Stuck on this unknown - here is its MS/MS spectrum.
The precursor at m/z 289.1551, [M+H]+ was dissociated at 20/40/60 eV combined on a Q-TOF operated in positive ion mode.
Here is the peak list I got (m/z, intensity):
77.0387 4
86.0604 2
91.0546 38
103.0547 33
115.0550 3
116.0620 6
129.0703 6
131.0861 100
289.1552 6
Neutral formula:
C16H20N2O3
Predicted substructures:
amide; benzene ring; morpholine
Q: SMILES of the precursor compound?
NC(=O)C1CN(C(=O)C2(c3ccccc3)CCC2)CCO1
